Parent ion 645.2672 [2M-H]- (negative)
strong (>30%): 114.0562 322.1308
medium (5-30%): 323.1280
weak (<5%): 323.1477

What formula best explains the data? C16H21NO6. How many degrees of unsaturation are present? 7. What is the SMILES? COc1ccc(C(CC(=O)O)NC(=O)C2CCCO2)cc1OC. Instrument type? Bruker timsTOF Pro 2. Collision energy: 40 eV. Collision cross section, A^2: 245.4.
